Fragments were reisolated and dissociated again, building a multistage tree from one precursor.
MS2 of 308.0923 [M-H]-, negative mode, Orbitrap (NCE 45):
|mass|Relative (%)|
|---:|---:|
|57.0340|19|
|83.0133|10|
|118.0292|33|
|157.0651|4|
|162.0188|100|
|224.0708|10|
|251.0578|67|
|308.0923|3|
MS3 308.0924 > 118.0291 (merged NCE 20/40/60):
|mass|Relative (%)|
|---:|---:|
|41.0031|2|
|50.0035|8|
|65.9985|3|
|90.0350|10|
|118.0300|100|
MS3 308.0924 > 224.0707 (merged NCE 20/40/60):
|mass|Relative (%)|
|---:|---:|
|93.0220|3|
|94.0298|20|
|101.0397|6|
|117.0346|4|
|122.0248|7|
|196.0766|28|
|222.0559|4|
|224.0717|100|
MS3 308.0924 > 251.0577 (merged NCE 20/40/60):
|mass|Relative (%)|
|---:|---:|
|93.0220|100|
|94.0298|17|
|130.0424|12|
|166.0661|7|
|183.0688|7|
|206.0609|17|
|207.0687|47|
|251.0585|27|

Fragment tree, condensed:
C18H14NO4- -(C11H10O3)-> C7H4NO-
C18H14NO4- -(C4H4O2)-> C14H10NO2-
C18H14NO4- -(C3H5O)-> C15H9NO3-
Question: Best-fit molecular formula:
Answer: C18H15NO4
Question: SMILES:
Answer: CC(=O)CC(c1ccccc1)c1c(O)c2ncccc2oc1=O
